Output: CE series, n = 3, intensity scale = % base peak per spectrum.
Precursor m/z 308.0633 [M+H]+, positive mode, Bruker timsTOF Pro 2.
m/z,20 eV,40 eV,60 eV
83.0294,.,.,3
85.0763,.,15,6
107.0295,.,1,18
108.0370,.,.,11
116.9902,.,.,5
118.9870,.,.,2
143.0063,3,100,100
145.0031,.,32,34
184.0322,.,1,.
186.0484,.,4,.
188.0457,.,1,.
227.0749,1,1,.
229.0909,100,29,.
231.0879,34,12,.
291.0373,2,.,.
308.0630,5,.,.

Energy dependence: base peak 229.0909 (C11H15ClFN2+) at low CE -> 143.0063 (C7H5ClF+) at high CE.
Assigned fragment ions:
229.0909 C11H15ClFN2+, 143.0063 C7H5ClF+, 108.0370 C7H5F+, 107.0295 C7H4F+, 85.0763 C4H9N2+
Molecular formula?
C11H15ClFN3O2S
Give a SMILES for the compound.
NS(=O)(=O)N1CCN(Cc2c(F)cccc2Cl)CC1
